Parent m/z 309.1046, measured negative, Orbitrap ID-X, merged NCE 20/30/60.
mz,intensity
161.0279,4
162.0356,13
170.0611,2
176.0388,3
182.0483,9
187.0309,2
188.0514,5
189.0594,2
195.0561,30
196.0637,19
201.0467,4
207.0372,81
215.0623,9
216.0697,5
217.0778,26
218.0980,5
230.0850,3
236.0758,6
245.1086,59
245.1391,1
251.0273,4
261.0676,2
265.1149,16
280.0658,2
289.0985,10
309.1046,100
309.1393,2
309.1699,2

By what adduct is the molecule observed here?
[M-H]-
Candidate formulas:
C11H23N2O4PS (+0.8 ppm), C9H18N4O8 (-1.9 ppm), C15H16F2N2O3 (-3.3 ppm); 24 CHNOPSFCl formulas within 5 ppm
What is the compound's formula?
C15H16F2N2O3
Assign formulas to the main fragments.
289.0985 C15H14FN2O3-, 265.1149 C14H15F2N2O-, 245.1086 C14H14FN2O-, 217.0778 C12H10FN2O-, 207.0372 C10H5F2N2O-
Structure, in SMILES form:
CCCNc1c(F)cc2c(=O)c(C(=O)O)cn(CC)c2c1F
